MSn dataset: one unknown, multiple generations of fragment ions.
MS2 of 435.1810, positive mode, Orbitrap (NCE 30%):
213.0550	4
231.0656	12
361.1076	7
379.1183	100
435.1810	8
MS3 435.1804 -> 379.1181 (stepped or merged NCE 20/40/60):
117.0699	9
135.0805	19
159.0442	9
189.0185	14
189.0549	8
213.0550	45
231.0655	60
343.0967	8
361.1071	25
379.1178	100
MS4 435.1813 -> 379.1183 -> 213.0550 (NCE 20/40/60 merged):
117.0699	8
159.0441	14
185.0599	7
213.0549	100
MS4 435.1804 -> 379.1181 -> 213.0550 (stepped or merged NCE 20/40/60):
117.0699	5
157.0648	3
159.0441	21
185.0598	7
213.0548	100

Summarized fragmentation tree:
C26H27O6+ -(C4H8)-> C22H19O6+ -(C9H10O3)-> C13H9O3+
C26H27O6+ -(C4H8)-> C22H19O6+ -(C9H10O3)-> C13H9O3+
Question: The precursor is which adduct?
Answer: [M+H]+
Question: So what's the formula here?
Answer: C26H26O6
Question: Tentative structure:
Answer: COc1cc(O)ccc1-c1coc2c(CC=C(C)C)c3c(c(O)c2c1=O)C=CC(C)(C)O3
